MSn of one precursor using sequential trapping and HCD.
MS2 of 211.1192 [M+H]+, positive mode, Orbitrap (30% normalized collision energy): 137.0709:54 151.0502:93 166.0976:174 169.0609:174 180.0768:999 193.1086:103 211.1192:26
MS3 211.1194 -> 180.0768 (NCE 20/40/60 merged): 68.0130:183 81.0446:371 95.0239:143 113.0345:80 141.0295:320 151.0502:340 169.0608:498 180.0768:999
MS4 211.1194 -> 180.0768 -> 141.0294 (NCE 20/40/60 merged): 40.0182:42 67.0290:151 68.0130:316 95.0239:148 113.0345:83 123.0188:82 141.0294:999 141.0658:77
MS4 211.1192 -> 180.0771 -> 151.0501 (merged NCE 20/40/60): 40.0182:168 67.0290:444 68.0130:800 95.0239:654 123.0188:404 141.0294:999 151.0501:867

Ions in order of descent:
C9H15N4O2+ -(CH5N)-> C8H10N3O2+ -(CH3N)-> C7H7N2O2+
- What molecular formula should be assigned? C9H14N4O2
- Suggested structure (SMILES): CCn1cnc(C(=O)NC)c1C(=O)NC
- Common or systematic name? Etimizol
